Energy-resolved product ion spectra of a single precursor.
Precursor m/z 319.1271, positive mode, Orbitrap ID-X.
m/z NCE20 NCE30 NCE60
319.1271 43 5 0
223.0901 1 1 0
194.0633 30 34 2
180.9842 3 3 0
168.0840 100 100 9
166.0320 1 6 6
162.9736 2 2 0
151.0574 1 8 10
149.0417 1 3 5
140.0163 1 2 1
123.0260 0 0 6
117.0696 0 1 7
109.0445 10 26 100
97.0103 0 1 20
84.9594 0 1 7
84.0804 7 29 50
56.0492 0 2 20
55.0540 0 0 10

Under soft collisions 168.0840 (C9H14NS+) leads; under hard collisions 109.0445 (C7H6F+) leads.
{"adduct": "[M+H]+", "fragments": "194.0633 C10H12NOS+, 168.0840 C9H14NS+, 109.0445 C7H6F+, 97.0103 C5H5S+, 84.0804 C5H10N+, 56.0492 C3H6N+", "formula": "C17H19FN2OS", "smiles": "N(Cc1ccc(F)cc1)C(=O)N1CCC(c2cccs2)CC1"}
